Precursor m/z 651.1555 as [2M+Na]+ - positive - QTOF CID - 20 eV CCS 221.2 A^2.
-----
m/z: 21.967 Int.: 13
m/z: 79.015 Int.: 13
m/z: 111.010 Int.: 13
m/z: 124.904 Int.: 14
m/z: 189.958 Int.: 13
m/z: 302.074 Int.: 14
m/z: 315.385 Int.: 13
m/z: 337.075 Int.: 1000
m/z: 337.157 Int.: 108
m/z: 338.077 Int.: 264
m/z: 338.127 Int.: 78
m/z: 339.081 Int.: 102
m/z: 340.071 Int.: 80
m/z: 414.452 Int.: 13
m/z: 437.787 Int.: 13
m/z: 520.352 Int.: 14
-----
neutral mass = 314.0837
formula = C15H14N4O2S
smiles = c1(C(=O)N2CCN(c3nc4cccnc4s3)CC2)ccco1
